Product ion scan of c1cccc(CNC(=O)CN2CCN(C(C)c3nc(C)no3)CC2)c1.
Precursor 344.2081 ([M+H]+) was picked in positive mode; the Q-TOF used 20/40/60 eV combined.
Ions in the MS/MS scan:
| m/z | rel. int. | ion |
|---|---|---|
| 344.2091 | 4 | C18H26N5O2+ |
| 260.1778 | 100 | C15H22N3O+ |
| 231.1378 | 3 |  |
| 125.1081 | 21 | C7H13N2+ |
| 112.1003 | 11 | C6H12N2+ |
| 97.0769 | 9 | C5H9N2+ |
| 91.0549 | 5 | C7H7+ |
| 82.0658 | 4 | C5H8N+ |
